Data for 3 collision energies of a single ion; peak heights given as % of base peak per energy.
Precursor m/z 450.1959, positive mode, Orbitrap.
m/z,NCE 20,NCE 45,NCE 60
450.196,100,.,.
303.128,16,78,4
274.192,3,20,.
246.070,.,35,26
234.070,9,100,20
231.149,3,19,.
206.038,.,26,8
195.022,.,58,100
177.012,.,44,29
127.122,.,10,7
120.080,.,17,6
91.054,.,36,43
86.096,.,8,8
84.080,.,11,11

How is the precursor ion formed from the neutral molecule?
[M+H]+
Formula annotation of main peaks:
303.128 C15H19N4OS+, 274.192 C16H24N3O+, 246.070 C12H12N3OS+, 234.070 C11H12N3OS+, 231.149 C14H19N2O+, 206.038 C9H8N3OS+, 177.012 C8H5N2OS+, 120.080 C8H10N+
Candidate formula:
C24H27N5O2S
Name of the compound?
1-BENZYL-3-{4-[3-(THIOPHEN-2-YL)-1H-PYRAZOLE-5-CARBONYL]-1,4-DIAZEPAN-1-YL}PYRROLIDIN-2-ONE
SMILES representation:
O=C(c1cc(-c2cccs2)[nH]n1)N1CCCN(C2CCN(Cc3ccccc3)C2=O)CC1
